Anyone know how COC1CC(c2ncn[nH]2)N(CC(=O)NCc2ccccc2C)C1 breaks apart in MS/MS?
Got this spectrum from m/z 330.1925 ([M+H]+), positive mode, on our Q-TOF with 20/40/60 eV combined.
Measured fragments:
mz | rel_int
86.0605 | 13
96.0564 | 3
105.0704 | 22
120.0561 | 7
122.0717 | 2
149.0826 | 6
181.1089 | 100
261.1602 | 8
298.1666 | 3
330.1926 | 59
